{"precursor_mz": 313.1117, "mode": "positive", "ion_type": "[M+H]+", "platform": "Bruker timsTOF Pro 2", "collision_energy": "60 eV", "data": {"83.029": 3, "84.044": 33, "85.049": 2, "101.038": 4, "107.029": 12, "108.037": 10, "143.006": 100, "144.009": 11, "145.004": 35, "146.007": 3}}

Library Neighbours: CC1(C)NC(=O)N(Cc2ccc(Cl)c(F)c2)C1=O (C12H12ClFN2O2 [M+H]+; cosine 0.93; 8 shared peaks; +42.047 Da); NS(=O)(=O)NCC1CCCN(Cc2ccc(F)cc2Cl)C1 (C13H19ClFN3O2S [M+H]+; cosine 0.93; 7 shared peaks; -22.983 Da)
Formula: C15H18ClFN2O2
Smiles: CC(C)(CNC(=O)C1CCC(=O)N1)c1c(F)cccc1Cl
